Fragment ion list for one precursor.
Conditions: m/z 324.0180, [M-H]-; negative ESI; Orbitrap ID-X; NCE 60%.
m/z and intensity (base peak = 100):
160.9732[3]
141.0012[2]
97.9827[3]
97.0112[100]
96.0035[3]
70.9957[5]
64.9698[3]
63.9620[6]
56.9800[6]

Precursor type [M-H]-; M(neutral) = 324.0180 + 1.0073 = 325.0253 Da.
Of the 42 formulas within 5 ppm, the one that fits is C11H13F2NO4S2 (-0.4 ppm, RDBE 5).
Diagnostic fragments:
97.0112 C5H5S-, loss of C6H7F2NO4S
63.9620 O2S-, loss of C11H12F2NO2S
For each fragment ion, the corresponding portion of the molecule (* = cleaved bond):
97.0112 *c1sccc1C
The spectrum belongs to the C11H13F2NO4S2 compound Cc1ccsc1S(=O)(=O)N1CCC(C(=O)O)C(F)(F)C1.
